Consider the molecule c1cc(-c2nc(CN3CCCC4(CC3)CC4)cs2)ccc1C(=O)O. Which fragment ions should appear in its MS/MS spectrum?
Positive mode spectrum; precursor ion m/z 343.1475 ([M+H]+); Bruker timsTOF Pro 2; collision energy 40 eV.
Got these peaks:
+++ above 30% of base peak: [218.0276 [C11H8NO2S+]]
++ 5-30%: [70.9951	148.0402]
+ below 5%: [138.1287 [C9H16N+]]
CCS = 185.8
